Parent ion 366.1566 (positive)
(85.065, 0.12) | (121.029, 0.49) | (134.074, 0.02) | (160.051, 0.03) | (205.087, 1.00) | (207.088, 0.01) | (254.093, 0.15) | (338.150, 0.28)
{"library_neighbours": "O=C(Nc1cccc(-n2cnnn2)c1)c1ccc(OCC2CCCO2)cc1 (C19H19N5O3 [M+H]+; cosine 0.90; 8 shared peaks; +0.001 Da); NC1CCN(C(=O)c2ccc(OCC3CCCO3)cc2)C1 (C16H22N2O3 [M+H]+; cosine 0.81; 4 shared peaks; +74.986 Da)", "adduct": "[M+H]+", "neutral_mass": "365.1488", "formula": "C19H19N5O3", "smiles": "O=C(Nc1ccc(-n2cnnn2)cc1)c1ccc(OCC2CCCO2)cc1", "instrument": "Bruker timsTOF Pro 2", "collision_energy": "20 eV", "ccs": "210.1"}
